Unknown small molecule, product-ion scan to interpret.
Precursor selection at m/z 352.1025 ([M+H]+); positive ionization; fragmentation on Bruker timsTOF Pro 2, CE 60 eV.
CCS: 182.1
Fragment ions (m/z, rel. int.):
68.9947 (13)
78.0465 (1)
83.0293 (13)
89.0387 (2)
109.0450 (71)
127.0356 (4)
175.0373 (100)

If [M+H]+ is correct, the neutral compound is 352.1025 - 1.0073 = 351.0952 Da.
For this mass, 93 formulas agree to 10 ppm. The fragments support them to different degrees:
C12H13F4N5O3 -0.7 ppm, 100%
C13H17F3N3O3P -2.1 ppm, 100%
C15H12F3N5O2 +2.6 ppm, 100%
C14H17ClF3N3O2 -2.6 ppm, 100%
Fragment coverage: C15H12F3N5O2 equals C12H13F4N5O3. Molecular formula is C15H12F3N5O2 (+2.6 ppm, RDBE 11).
Fragment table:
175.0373 C8H6F3O+, loss of C7H7N5O
127.0356 C7H5F2+, loss of C8H8FN5O2
68.9947 CF3+, loss of C14H13N5O2
Bond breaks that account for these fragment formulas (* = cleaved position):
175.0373 *Cc1ccc(OC(F)(F)F)cc1
68.9947 *C(F)(F)F
Compound: 3-methyl-N-{[4-(trifluoromethoxy)phenyl]methyl}-3H-[1,2,3]triazolo[4,5-b]pyridine-7-carboxamide. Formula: C15H12F3N5O2. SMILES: Cn1nnc2c(C(=O)NCc3ccc(OC(F)(F)F)cc3)ccnc21.
